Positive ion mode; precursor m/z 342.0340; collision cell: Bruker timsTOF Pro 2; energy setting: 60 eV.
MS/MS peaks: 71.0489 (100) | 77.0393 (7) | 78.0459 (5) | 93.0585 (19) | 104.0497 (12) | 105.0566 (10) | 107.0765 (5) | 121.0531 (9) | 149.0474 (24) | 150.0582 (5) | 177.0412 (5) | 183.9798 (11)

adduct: [M+H]+
formula: C14H16BrNO4
smiles: C(C(=O)Nc1cc(Br)cc(C(=O)O)c1C)C1CCCO1
